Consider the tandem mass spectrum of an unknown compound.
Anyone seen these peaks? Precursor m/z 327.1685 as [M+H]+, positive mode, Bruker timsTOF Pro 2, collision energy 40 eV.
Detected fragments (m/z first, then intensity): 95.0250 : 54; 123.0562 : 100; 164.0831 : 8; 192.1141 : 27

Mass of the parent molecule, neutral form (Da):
326.1604
m/z 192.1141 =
C10H14N3O+
Which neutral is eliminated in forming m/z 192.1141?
C5H5N5
Neutral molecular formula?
C15H18N8O
Top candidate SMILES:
CCn1cc(C(=O)N2CCN(c3cncc4ncnn34)CC2)cn1
